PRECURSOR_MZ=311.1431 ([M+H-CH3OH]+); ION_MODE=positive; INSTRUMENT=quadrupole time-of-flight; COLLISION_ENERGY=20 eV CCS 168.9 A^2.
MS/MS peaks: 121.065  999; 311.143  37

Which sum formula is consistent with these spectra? C16H26N2O4S. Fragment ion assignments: 121.065 C8H9O+. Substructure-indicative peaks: 121.065 = methoxybenzyl. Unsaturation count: 5. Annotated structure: COCCS(=O)(=O)N1CCCN(Cc2ccc(OC)cc2)CC1.
